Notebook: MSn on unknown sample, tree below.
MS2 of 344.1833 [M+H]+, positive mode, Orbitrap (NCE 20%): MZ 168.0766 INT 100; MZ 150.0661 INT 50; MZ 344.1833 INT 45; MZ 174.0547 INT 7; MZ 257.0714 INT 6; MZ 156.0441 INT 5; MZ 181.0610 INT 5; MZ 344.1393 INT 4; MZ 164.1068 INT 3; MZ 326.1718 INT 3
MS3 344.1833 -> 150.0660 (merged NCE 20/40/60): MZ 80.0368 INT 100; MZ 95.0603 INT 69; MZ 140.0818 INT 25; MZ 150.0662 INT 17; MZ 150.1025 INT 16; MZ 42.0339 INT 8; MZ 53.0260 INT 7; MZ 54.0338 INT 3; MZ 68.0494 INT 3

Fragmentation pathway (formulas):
C16H22N7O2+ -(C9H14N4O)-> C7H8N3O+
Question: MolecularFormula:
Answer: C16H21N7O2
Question: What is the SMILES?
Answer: Cc1cc(N2CCC(NC(=O)c3cnc(N(C)C)cn3)C2=O)n(C)n1
